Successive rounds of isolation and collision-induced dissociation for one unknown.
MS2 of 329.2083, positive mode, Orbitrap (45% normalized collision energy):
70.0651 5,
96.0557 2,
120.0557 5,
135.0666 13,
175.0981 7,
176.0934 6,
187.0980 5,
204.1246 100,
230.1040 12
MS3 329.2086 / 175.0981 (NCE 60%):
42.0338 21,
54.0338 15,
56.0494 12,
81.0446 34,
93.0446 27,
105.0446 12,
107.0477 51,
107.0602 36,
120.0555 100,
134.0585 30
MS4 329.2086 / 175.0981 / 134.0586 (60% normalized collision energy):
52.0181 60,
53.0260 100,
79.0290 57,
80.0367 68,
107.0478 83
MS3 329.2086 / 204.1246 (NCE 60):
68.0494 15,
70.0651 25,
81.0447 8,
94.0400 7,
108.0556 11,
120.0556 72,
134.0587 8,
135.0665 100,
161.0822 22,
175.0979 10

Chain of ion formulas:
C17H25N6O+, minus C8H14N2O gives C9H11N4+, minus C3H5 gives C6H6N4+
C17H25N6O+, minus C7H11NO gives C10H14N5+
How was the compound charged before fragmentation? [M+H]+. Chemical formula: C17H24N6O. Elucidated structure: CC1CCCC1NC(=O)N1CCC(Nc2ccc3nccn3n2)C1.
